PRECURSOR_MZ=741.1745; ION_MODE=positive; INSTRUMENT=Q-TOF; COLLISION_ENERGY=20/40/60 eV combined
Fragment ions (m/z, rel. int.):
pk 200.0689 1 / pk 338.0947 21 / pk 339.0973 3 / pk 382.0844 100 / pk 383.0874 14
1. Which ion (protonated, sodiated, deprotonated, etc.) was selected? [2M+Na]+
2. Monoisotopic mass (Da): 359.0940
3. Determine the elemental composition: C17H17N3O4S
4. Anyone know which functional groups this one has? amide, methoxy, benzene ring, thiophene
5. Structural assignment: C(=O)(Cn1nc(-c2cccs2)oc1=O)N(C)Cc1ccccc1OC
